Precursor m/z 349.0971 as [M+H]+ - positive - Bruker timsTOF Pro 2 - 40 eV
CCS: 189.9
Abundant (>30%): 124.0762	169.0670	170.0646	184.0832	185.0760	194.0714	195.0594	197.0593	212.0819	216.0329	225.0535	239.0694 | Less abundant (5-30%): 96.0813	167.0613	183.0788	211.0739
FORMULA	C15H16N4O4S
SMILES	Cc1oc(S(=O)(=O)N(C)C)cc1C(=O)Nc1ccc2c[nH]nc2c1
